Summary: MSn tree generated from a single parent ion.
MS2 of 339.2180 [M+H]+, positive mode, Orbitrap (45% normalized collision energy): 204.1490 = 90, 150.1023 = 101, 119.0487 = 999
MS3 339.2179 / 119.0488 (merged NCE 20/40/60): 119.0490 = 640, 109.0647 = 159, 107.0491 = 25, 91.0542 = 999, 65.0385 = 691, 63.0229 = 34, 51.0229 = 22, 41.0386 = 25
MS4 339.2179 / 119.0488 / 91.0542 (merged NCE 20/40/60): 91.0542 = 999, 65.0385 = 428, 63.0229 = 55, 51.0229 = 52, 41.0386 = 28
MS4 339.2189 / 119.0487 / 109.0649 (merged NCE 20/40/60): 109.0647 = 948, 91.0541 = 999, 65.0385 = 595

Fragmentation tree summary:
C20H27N4O+, minus C12H20N4 gives C8H7O+, minus CO gives C7H7+
Formula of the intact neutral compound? C20H26N4O. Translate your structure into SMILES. Cc1ccccc1C(=O)NC1CCN(c2ccnc(C(C)C)n2)CC1.
